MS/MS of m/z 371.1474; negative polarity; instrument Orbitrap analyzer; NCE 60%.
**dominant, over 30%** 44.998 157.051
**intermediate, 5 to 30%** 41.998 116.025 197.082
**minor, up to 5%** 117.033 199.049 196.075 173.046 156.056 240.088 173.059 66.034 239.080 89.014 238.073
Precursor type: [M+HCOO]-. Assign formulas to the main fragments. 116.025 C6H2N3-; 41.998 CNO-. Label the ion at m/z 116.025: C6H2N3-. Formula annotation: C16H18N6O2. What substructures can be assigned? amide, pyridine. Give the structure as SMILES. c12cc(-c3nc(C4CC4)no3)ccn1c(CC(=O)NC(C)C)nn2. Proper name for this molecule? 2-[7-(3-CYCLOPROPYL-1,2,4-OXADIAZOL-5-YL)-[1,2,4]TRIAZOLO[4,3-A]PYRIDIN-3-YL]-N-(PROPAN-2-YL)ACETAMIDE.
